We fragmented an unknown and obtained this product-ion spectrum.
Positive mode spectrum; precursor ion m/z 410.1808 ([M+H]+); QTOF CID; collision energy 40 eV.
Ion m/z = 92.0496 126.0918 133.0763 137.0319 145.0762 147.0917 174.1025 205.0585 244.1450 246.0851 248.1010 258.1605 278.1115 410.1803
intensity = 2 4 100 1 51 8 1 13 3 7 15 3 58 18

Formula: C19H22F3N5O2. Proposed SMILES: c1(C)ccc2ncc(CN3CCC(OC)(c4nc(CC(F)(F)F)no4)CC3)n2c1.
